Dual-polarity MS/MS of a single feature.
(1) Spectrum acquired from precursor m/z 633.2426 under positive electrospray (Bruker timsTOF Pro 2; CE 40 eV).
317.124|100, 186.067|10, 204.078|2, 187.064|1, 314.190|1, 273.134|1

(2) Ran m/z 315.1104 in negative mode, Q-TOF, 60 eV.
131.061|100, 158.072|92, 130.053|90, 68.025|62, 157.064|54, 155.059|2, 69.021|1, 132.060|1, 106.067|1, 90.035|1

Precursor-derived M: 316.1177 from 633.2426 as [2M+H]+, 316.1177 from 315.1104 as [M-H]-.
{"formula": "C15H16N4O4", "fragments": "from the [M-H]- precursor, 158.072 C9H8N3-; 68.025 C2H2N3-", "smiles": "Cc1cc(-n2cncn2)ccc1C(=O)N1CCOCC1C(=O)O"}
